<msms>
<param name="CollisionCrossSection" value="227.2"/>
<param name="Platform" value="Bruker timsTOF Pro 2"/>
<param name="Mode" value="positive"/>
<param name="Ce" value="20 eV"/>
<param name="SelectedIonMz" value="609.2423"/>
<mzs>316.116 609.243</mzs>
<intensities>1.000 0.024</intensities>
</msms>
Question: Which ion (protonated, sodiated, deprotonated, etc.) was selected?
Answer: [2M+Na]+
Question: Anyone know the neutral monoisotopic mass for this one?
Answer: 293.1263
Question: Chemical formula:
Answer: C15H19NO5
Question: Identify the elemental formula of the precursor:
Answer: C30H38N2NaO10+
